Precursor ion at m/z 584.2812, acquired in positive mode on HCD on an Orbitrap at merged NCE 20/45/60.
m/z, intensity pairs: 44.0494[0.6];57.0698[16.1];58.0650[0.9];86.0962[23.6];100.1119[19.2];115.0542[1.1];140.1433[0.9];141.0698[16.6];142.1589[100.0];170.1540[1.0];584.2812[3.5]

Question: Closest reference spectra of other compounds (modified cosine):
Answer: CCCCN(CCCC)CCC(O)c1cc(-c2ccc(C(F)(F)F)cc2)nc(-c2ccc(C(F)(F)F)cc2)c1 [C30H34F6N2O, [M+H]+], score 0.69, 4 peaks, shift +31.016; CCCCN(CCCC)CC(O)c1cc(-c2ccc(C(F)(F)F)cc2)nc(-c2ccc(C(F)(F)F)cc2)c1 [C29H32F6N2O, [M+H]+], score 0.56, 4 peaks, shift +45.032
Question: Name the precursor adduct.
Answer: [M+H]+
Question: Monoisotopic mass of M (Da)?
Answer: 583.2732
Question: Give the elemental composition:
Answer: C33H43Cl2N3O2
Question: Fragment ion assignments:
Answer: 142.1589 C9H20N+; 141.0698 C11H9+; 100.1119 C6H14N+; 86.0962 C5H12N+; 57.0698 C4H9+
Question: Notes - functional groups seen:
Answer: amide; tertiary amine; benzene ring; piperazine; aryl chloride
Question: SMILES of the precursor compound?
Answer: C(C)(C)CN(CC(=O)N1CCN(CC(OCc2ccc3ccccc3c2)c2ccc(Cl)cc2Cl)CC1)CC(C)C
